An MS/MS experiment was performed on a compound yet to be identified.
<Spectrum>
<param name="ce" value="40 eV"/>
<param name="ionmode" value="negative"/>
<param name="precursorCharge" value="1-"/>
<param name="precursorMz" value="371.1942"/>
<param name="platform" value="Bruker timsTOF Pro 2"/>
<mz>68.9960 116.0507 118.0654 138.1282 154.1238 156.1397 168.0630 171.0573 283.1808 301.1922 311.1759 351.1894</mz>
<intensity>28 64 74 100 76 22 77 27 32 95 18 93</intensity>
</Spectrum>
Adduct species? [M-H]-. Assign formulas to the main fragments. 351.1894 C19H25F2N2O2-, 301.1922 C18H25N2O2-, 138.1282 C9H16N-. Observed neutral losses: FH (hydrogen fluoride) to 351.1894. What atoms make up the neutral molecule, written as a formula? C19H27F3N2O2. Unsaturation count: 6. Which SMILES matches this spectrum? CC(C)(C)C1CCN(C(=O)NC(Cc2ccccc2)C(F)(F)F)CC1O.
